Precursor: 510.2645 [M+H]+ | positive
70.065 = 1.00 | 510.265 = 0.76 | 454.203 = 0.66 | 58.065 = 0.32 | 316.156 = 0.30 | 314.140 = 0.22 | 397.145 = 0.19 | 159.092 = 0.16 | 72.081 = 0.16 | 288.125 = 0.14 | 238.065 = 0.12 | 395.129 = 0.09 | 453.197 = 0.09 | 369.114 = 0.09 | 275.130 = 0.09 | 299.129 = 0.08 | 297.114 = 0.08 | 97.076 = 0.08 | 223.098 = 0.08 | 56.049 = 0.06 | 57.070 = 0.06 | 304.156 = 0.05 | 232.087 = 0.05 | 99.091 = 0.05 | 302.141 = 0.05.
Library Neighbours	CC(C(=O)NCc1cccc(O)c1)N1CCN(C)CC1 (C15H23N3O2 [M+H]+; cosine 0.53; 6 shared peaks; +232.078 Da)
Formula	C26H35N7O2S
Fragments	454.203 C22H28N7O2S+, 70.065 C4H8N+, 58.065 C3H8N+
Class	Diazinanes / Piperazines
Groups	tertiary amine, aniline nitrogen, sulfonamide, benzene ring, piperazine, pyrimidine
Smiles	Cc1cnc(Nc2ccc(N3CCN(C)CC3)cc2)nc1Nc1cccc(S(=O)(=O)NC(C)(C)C)c1
Instrument	Orbitrap ID-X, MSn scans merged into one pseudo-MS2
Collision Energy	merged NCE 20/40/45/60
